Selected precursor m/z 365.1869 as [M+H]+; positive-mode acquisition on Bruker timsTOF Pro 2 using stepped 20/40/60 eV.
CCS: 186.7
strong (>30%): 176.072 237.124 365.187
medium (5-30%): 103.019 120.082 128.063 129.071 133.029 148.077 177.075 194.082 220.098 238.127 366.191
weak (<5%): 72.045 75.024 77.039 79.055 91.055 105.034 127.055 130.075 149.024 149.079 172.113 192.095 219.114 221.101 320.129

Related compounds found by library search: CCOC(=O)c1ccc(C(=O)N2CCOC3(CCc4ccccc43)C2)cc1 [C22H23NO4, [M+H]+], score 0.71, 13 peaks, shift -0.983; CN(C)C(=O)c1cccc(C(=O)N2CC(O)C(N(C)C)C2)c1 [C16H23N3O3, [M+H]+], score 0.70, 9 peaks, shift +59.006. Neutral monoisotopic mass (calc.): 364.1787. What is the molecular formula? C22H24N2O3. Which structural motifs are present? amide; benzene ring; morpholine. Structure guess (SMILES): CN(C)C(=O)c1cccc(C(=O)N2CCOC3(CCc4ccccc43)C2)c1.
